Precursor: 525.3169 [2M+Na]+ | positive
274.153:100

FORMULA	C13H21N3O2
PRECURSOR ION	C26H42N6NaO4+
RDBE	5
INSTRUMENT	Bruker timsTOF Pro 2
COLLISION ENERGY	20 eV
CCS	239.9
